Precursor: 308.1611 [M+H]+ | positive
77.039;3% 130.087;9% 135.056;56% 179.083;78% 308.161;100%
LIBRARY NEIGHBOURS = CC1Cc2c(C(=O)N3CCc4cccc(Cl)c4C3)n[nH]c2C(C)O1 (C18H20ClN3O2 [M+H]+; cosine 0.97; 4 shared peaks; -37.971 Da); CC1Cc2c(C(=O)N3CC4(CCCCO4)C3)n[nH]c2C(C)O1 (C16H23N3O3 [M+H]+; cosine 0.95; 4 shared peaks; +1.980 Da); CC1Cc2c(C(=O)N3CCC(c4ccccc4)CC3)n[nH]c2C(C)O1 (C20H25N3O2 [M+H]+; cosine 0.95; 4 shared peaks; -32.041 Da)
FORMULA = C15H21N3O4
PRECURSOR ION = C15H22N3O4+
FRAGMENTS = 179.083 C9H11N2O2+; 135.056 C7H7N2O+; 130.087 C6H12NO2+
NAME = rac-2-[(5R,7S)-5,7-dimethyl-1H,4H,5H,7H-pyrano[3,4-c]pyrazole-3-carbonyl]-5,8-dioxa-2-azaspiro[3.5]nonane
SMILES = CC1Cc2c(C(=O)N3CC4(COCCO4)C3)n[nH]c2C(C)O1
INSTRUMENT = Bruker timsTOF Pro 2
COLLISION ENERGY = stepped 20/40/60 eV
CCS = 173.1
